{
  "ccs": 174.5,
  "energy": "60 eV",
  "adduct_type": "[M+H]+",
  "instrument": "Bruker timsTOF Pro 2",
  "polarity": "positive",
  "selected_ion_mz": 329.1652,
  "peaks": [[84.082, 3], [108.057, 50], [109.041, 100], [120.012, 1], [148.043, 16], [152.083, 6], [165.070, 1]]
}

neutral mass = 328.1569
formula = C14H24N4O3S
rdbe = 5
groups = amide, sulfonamide, pyrazole
smiles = Cc1cc(C(=O)NCCN2CCCS2(=O)=O)nn1C(C)(C)C
name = 1-tert-butyl-N-[2-(1,1-dioxo-1lambda6,2-thiazolidin-2-yl)ethyl]-5-methyl-1H-pyrazole-3-carboxamide
